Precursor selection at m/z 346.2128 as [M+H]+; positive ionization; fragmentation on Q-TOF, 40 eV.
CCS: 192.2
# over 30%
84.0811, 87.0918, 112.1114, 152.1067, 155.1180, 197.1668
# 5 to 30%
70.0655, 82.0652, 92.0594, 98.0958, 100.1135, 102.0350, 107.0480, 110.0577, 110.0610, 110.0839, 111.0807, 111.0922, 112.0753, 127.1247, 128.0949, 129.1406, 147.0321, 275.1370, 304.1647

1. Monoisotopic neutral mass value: 345.2052
2. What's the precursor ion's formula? C19H28N3O3+
3. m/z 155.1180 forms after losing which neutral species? C11H13NO2
4. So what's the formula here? C19H27N3O3
5. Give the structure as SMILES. COc1cc(C#N)ccc1OCCCC(=O)N1CC(C)C(N(C)C)C1
